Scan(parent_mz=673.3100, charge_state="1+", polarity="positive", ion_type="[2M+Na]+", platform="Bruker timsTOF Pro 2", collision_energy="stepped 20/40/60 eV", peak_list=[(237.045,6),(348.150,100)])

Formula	C16H21F2N3O2
